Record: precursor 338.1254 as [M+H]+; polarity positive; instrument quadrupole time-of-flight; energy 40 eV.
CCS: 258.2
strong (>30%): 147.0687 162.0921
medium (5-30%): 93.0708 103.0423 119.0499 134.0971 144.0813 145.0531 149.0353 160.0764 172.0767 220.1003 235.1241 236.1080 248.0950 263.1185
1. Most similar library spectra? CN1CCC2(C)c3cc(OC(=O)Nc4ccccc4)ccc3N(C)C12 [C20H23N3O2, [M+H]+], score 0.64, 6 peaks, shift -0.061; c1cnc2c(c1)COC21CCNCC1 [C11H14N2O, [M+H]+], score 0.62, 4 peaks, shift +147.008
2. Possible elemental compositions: C12H18F3N5OS (-0.9 ppm), C17H15N5O3 (+1.9 ppm), C17H15F4N3 (-6.2 ppm), C14H16F5N3O (-9.6 ppm); 60 CHNOPSFCl formulas within 10 ppm
3. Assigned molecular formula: C17H15N5O3
4. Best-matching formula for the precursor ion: C17H16N5O3+
5. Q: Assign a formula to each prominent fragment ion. 147.0687 C7H7N4+, 145.0531 C7H5N4+, 119.0499 C8H7O+, 103.0423 C7H5N+, 93.0708 C7H9+
6. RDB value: 13
7. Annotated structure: Cc1cccc(N(C)C(=O)c2cn(-c3cccc([N+](=O)[O-])c3)nn2)c1
8. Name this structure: N-methyl-N-(3-methylphenyl)-1-(3-nitrophenyl)-1H-1,2,3-triazole-4-carboxamide
